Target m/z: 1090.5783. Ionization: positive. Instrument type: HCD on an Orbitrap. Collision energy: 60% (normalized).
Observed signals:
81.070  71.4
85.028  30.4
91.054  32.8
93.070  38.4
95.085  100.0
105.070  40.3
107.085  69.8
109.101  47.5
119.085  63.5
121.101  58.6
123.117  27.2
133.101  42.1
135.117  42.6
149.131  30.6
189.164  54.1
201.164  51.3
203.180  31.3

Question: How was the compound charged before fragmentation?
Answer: [M+NH4]+
Question: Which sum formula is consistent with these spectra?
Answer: C53H84O22
Question: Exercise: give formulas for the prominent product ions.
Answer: 85.028 C4H5O2+; 81.070 C6H9+
Question: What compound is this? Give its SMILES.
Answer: CC1OC(OC2C(O)COC(OC3C(OC4CCC5(C)C(CCC6(C)C5CC=C5C7CC(C)(C)CCC7(C(=O)OC7OC(CO)C(O)C(O)C7O)CCC56C)C4(C)C)OC(C(=O)O)C(O)C3O)C2O)C(O)C(O)C1O
